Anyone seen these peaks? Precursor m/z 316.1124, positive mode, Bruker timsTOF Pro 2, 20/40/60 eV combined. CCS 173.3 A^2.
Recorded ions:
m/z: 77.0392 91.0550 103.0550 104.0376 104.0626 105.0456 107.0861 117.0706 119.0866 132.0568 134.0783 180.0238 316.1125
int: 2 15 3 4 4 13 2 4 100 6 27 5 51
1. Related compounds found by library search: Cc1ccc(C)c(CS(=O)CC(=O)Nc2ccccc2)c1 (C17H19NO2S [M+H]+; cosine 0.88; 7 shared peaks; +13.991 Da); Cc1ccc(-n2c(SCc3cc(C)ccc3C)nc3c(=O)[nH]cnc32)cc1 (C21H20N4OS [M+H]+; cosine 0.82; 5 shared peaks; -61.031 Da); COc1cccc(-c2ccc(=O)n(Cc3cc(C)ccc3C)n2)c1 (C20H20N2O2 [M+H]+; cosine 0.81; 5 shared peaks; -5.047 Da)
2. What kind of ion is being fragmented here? [M+H]+
3. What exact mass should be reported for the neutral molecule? 315.1041
4. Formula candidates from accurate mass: C16H17N3O2S (+3.1 ppm), C11H17F4N3OS (+7.2 ppm), C18H18ClNO2 (+8.0 ppm), C13H18F5NS (-9.2 ppm); 48 CHNOPSFCl formulas within 10 ppm
5. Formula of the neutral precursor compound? C16H17N3O2S
6. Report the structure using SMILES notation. Cc1ccc(CS(=O)(=O)NCc2cncc(C#N)c2)cc1C
